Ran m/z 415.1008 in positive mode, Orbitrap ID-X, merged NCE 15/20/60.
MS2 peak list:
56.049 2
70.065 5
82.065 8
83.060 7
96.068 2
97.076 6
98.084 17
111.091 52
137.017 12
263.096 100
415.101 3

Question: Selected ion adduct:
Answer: [M+H]+
Question: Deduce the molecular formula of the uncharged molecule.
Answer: C18H18N6O2S2
Question: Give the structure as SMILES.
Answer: c1cc(-c2noc(CN3CCN(Cc4nc(-c5ccsc5)no4)CC3)n2)cs1
